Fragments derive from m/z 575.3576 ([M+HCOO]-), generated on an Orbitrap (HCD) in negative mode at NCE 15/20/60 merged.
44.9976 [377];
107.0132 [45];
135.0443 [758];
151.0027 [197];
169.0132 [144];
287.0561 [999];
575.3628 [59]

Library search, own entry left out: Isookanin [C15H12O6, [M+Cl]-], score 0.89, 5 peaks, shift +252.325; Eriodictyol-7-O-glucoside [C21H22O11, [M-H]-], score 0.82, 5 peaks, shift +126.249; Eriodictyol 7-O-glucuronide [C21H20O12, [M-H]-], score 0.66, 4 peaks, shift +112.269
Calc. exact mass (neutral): 530.3607
Determine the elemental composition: C32H50O6
Looking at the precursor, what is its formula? C33H51O8-
Top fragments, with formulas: 135.0443 C8H7O2-; 107.0132 C6H3O2-; 44.9976 CHO2-
What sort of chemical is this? Lipids and lipid-like molecules / Prenol lipids
How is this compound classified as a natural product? Terpenoids / Triterpenoids / Fusidane triterpenoids
Which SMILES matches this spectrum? CC(=O)OC(C1CC(C)C2=C3CC(O)C4C5(C)CCC(=O)C(C)(C)C5CCC4(C)C3(C)CC2O1)C(C)(C)O
Proper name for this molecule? Alisol F 24-acetate
Occurrence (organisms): Phellodendron amurense
